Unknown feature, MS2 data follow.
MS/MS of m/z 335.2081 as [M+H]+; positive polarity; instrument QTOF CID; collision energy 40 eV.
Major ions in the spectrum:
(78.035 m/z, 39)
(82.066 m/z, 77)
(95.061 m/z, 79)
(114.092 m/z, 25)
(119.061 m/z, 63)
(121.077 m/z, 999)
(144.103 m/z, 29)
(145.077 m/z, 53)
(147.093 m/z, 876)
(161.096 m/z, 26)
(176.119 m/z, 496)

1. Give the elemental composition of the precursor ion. C17H27N4O3+
2. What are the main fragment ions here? 176.119 C10H14N3+, 147.093 C9H11N2+, 121.077 C7H9N2+, 95.061 C5H7N2+, 82.066 C5H8N+
3. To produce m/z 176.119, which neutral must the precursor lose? C7H13NO3
4. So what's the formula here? C17H26N4O3
5. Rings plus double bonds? 7
6. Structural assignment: COC1CC(CO)N(C(=O)CN2CCN(c3ccccn3)CC2)C1
7. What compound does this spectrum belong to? 1-[(2S,4R)-2-(hydroxymethyl)-4-methoxypyrrolidin-1-yl]-2-[4-(pyridin-2-yl)piperazin-1-yl]ethan-1-one
